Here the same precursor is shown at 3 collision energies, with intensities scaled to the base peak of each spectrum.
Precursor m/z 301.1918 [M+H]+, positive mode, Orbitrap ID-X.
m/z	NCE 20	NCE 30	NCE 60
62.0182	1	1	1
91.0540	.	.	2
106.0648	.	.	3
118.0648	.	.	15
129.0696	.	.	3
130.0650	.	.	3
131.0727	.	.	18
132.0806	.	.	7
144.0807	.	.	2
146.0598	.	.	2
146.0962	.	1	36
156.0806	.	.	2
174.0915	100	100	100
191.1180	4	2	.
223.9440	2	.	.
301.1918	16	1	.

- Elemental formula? C18H24N2O2
- SMILES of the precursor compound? Cc1ccc(N2CC(NC(=O)C3CCCCC3)CC2=O)cc1
